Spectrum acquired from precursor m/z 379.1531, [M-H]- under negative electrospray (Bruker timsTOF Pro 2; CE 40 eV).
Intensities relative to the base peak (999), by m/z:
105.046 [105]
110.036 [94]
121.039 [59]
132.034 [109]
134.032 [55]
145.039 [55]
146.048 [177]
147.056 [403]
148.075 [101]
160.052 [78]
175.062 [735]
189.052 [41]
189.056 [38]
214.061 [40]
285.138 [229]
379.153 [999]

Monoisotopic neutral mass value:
380.1597
Composition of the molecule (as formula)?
C19H20N6O3
Label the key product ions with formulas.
285.138 C15H17N4O2-, 175.062 C8H7N4O-, 147.056 C8H7N2O-
Identify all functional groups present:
amide, pyridine, pyrazole
Structure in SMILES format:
Cc1c(C(=O)NCc2ccc(OCC3CC3)nc2)cnn1-c1ccc(=O)[nH]n1
